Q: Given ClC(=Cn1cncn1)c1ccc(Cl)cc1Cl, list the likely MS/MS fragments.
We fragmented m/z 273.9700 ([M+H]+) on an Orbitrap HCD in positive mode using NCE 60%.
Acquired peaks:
70.0397 33 C2H4N3+
169.9687 100 C8H4Cl2+
183.9718 8
204.9379 8 C8H4Cl3+
